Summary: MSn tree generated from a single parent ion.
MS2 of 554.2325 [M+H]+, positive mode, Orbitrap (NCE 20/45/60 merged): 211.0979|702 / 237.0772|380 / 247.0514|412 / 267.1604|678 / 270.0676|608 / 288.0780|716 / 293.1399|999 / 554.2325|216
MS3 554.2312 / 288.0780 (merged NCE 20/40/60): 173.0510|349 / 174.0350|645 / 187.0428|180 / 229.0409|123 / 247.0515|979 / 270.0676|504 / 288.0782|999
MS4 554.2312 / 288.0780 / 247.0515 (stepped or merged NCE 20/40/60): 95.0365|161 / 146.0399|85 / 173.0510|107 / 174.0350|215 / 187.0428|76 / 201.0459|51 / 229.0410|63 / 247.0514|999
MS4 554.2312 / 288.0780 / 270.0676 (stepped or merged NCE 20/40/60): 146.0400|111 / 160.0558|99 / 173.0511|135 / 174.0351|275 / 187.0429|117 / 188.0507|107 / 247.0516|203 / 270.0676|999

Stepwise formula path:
C30H29FN7O3+, minus C16H18N4 gives C14H11FN3O3+, minus C2H3N gives C12H8FN2O3+
C30H29FN7O3+, minus C16H18N4 gives C14H11FN3O3+, minus H2O gives C14H9FN3O2+
formula: C30H28FN7O3
smiles: c1cnc2ccc(-n3nc(C(C)(C)C)cc3NC(=O)Nc3ccc(Oc4ccnc(C(=O)NC)c4)cc3F)cc2c1
name: Rebastinib
